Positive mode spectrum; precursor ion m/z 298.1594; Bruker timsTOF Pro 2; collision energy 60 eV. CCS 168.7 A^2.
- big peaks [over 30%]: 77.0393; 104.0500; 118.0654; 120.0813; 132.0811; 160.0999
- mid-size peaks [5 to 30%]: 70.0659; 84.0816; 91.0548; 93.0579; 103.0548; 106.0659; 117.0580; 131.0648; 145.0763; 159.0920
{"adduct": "[M+H]+", "neutral_mass": "297.1511", "precursor_ion": "C14H24N3O2S+", "fragments": "160.0999 C10H12N2+; 132.0811 C9H10N+; 120.0813 C8H10N+; 104.0500 C7H6N+; 77.0393 C6H5+", "diagnostic_ions": "77.0393 = phenyl", "formula": "C14H23N3O2S", "rdbe": "5", "groups": "tertiary amine, aniline nitrogen, sulfonamide, benzene ring, piperazine", "smiles": "CCS(=O)(=O)NCCN1CCN(c2ccccc2)CC1"}
